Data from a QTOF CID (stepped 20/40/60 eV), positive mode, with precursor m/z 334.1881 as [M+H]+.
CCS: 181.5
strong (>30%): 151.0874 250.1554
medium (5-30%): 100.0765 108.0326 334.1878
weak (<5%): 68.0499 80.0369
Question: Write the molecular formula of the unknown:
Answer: C16H23N5O3
Question: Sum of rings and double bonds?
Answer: 8
Question: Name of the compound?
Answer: 5-[(2R,4R)-4-methoxy-1-[3-(2-methylpropyl)-1H-pyrazole-5-carbonyl]pyrrolidin-2-yl]-3-methyl-1,2,4-oxadiazole
Question: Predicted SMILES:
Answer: COC1CC(c2nc(C)no2)N(C(=O)c2cc(CC(C)C)n[nH]2)C1
